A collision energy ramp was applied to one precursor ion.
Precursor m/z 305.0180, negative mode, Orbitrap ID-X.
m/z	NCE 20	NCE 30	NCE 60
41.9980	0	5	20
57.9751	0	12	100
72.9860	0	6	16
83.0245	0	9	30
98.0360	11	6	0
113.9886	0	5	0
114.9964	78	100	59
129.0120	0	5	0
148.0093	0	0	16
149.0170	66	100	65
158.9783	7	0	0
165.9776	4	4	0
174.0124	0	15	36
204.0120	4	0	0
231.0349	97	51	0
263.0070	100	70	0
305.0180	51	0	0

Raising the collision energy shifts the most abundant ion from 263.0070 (C10H7N4OS2-) to 57.9751 (CNS-).
{"adduct": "[M-H]-", "fragments": "263.0070 C10H7N4OS2-; 149.0170 C7H5N2S-; 148.0093 C7H4N2S-; 114.9964 C3H3N2OS-; 83.0245 C3H3N2O-; 72.9860 CHN2S-; 57.9751 CNS-; 41.9980 CNO-", "formula": "C12H10N4O2S2", "smiles": "Cc1nnc(SCC(=O)Nc2nc3ccccc3s2)o1"}
